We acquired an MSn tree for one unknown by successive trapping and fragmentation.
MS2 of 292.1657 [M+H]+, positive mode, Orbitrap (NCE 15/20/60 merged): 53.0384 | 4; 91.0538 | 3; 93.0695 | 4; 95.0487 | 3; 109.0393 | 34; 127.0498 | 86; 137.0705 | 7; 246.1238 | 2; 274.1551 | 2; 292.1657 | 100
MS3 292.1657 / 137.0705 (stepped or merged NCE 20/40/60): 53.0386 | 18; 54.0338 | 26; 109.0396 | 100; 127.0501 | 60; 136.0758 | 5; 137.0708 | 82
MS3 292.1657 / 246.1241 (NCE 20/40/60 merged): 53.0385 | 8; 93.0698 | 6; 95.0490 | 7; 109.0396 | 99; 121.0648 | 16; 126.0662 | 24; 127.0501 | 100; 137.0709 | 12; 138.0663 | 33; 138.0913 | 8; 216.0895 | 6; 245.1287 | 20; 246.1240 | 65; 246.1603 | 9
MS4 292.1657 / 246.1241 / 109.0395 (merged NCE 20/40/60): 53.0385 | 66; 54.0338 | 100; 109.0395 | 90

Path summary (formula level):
C15H22N3O3+, minus C8H13NO2 gives C7H9N2O+
C15H22N3O3+, minus C2H6O gives C13H16N3O2+, minus C8H11NO gives C5H5N2O+
FORMULA	C15H21N3O3
SMILES	CCn1nc(C)cc1C(=O)N1CCC2(CC1)CC2C(=O)O
